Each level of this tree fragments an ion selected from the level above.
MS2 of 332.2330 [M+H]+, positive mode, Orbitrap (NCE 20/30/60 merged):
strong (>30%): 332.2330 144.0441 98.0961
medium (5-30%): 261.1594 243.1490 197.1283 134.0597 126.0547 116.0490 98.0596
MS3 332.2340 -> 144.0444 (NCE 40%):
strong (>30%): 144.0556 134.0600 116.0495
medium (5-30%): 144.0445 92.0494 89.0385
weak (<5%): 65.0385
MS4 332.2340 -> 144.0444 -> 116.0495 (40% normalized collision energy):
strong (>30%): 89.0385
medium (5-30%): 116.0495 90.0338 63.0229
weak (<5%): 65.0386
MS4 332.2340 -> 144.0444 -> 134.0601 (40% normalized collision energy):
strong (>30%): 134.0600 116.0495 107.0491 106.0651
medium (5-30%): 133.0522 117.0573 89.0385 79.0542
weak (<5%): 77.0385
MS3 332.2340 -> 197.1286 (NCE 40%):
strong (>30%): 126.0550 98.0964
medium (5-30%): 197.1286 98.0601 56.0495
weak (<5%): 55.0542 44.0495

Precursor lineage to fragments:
C19H30N3O2+ -(C10H24N2O)-> C9H6NO+ -(CO)-> C8H6N+
C19H30N3O2+ -(C9H13N)-> C10H17N2O2+
1. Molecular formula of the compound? C19H29N3O2
2. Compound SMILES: c1cc(C(C)C)ccc1NC(=O)CCC(=O)NCCN1CCCC1
